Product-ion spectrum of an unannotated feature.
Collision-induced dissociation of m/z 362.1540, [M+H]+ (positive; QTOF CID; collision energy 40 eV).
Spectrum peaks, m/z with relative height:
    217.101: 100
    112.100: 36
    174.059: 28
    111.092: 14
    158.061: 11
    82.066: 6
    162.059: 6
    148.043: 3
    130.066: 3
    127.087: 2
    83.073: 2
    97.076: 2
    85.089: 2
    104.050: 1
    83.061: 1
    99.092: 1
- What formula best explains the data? C18H23N3O3S
- Annotation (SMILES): O=S(=O)(C1CC1)N1CCCN(Cc2cc(-c3ccccc3)no2)CC1
